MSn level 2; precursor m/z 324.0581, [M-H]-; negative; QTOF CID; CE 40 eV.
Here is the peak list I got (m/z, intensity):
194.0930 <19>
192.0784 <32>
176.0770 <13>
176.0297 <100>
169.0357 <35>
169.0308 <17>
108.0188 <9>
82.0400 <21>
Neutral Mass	325.0652
Precursor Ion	C14H15ClN3O2S-
Fragments	194.0930 C9H12N3O2-; 192.0784 C9H10N3O2-; 176.0297 C8H6N3S-; 108.0188 C4H2N3O-; 82.0400 C3H4N3-
Formula	C14H16ClN3O2S
Rdbe	8
Groups	amide, thiophene, pyrazole, aryl chloride
Name	N-{1-[(5-chlorothiophen-2-yl)methyl]-1H-pyrazol-5-yl}-2-(oxolan-2-yl)acetamide
Smiles	O=C(CC1CCCO1)Nc1ccnn1Cc1ccc(Cl)s1
